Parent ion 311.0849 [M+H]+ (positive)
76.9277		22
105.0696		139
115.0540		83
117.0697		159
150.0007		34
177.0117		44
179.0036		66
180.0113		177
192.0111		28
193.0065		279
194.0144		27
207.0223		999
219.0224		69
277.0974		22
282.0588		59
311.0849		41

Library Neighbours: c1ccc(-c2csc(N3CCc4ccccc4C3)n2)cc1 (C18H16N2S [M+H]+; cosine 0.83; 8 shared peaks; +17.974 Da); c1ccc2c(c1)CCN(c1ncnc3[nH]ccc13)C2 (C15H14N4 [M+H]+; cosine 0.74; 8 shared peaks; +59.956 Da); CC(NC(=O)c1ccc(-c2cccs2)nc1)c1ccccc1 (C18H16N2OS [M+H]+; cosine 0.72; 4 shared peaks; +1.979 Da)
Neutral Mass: 310.0776
Formula: C17H14N2O2S
Smiles: c1ccc2c(c1)CCN(c1nc3cc4c(cc3s1)OCO4)C2
Instrument: Orbitrap ID-X
Collision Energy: NCE 60%
